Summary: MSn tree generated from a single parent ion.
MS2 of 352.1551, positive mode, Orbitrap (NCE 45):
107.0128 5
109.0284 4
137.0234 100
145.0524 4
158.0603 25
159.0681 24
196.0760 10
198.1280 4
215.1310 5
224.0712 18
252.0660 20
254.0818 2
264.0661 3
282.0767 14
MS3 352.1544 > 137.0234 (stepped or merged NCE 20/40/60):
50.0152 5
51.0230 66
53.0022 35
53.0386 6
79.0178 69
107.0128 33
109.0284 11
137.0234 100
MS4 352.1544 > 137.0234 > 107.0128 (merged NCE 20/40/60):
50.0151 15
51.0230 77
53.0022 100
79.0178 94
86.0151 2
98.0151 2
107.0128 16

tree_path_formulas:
C21H22NO4+ -(C14H17NO)-> C7H5O3+ -(CH2O)-> C6H3O2+
Q: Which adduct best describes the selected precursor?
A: [M+H]+
Q: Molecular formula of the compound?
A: C21H21NO4
Q: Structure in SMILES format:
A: CCCCCN1C(=O)C2(COc3cc4c(cc32)OCO4)c2ccccc21
